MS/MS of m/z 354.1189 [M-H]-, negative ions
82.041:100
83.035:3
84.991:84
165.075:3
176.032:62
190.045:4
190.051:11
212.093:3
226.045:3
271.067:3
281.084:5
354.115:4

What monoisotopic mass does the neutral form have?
355.1256
Provide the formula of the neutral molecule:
C15H16F3N5O2
RDB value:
9
Which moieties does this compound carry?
amide, aniline nitrogen, benzene ring, pyrrolidine, trifluoromethyl
What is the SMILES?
Cn1nncc1C(=O)NC1CCN(c2cccc(OC(F)(F)F)c2)C1
Which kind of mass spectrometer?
Bruker timsTOF Pro 2
Which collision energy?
40 eV
Collision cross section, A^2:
184.2
